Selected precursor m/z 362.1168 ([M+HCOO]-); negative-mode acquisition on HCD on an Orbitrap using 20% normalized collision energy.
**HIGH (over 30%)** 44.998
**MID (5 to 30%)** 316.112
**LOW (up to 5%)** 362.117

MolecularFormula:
C16H19N3O2S
Exercise: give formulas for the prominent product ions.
316.112 C16H18N3O2S-
Give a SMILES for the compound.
O=C(NCc1ccnc(-c2cccs2)c1)NC1CCOCC1
